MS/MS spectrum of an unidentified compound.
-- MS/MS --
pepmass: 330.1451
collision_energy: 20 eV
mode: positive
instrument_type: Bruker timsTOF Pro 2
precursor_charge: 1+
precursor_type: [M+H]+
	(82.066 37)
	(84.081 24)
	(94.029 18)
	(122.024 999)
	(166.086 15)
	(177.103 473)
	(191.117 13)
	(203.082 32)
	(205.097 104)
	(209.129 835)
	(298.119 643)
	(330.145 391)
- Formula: C17H19N3O4
- Annotated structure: C(=O)(c1ccc(O)nc1)N1CCC(n2cccc2C(=O)OC)CC1
